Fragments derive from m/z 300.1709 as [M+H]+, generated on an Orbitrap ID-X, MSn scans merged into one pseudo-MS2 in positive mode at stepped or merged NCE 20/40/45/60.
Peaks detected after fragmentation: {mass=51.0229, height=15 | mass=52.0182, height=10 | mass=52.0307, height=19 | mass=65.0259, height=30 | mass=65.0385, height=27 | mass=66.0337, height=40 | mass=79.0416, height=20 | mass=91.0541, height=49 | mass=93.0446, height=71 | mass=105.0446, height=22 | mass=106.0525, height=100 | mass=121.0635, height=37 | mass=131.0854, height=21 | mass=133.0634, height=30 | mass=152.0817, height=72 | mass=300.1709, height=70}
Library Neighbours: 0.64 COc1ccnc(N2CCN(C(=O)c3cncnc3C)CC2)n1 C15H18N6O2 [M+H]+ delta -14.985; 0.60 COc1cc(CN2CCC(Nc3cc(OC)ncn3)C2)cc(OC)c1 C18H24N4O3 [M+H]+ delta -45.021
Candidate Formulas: C17H21N3O2 (+0.8 ppm), C12H24F3N3S (-2.3 ppm), C9H25N5O4S (+3.0 ppm); 11 CHNOPSFCl formulas within 5 ppm
Formula: C17H21N3O2
Fragments: 152.0817 C7H10N3O+; 106.0525 C6H6N2+; 93.0446 C5H5N2+
Diagnostic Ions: 91.0541 = benzyl/tropylium
Smiles: COCc1cc(N2CCC(c3ccccc3OC)C2)ncn1
